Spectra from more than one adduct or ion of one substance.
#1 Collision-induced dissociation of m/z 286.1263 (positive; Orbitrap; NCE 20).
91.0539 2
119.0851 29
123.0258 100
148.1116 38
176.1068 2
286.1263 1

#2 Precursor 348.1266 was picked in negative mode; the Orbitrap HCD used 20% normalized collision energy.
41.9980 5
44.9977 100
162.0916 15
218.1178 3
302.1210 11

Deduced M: 303.1296 from 286.1263 as [M+H-H2O]+; 303.1284 from 348.1266 as [M+HCOO]-.
Question: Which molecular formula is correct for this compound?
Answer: C17H21NO2S
Question: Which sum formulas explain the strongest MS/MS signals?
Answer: from the [M+HCOO]- precursor, 302.1210 C17H20NO2S-; 218.1178 C13H16NO2-; 162.0916 C10H12NO-; 41.9980 CNO-
Question: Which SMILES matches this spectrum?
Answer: CCC(C(=O)NCCC(O)c1cccs1)c1ccccc1
